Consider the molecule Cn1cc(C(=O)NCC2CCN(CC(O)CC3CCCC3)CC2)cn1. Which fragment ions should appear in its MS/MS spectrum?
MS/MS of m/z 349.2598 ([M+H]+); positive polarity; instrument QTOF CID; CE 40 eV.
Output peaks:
98.097 ... 5 = C6H12N+
109.040 ... 100 = C5H5N2O+
110.097 ... 5 = C7H12N+
206.129 ... 5 = C11H16N3O+
206.191 ... 13 = C14H24N+
224.202 ... 17 = C14H26NO+
235.156 ... 7 = C12H19N4O+
331.249 ... 21 = C19H31N4O+
349.260 ... 8 = C19H33N4O2+
CCS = 193.3
